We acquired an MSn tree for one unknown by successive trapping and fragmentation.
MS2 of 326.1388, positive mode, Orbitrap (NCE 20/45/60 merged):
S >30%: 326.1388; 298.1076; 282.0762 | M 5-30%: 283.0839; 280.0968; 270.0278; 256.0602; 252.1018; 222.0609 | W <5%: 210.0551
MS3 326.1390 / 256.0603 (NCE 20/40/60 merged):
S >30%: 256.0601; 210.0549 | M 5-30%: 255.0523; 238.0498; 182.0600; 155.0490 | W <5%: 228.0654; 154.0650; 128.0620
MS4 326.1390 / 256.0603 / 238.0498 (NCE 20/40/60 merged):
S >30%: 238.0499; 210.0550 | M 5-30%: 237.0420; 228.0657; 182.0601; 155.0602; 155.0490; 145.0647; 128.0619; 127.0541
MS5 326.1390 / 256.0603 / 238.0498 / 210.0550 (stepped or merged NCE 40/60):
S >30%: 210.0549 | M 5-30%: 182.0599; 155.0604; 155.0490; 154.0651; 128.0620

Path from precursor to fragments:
C19H20NO4+, minus C5H10 gives C14H10NO4+, minus H2O gives C14H8NO3+, minus CO gives C13H8NO2+
ADDUCT: [M+H]+
FORMULA: C19H19NO4
SMILES: CCOC(=O)c1cc2c(=O)c3cc(C(C)C)ccc3oc2nc1C
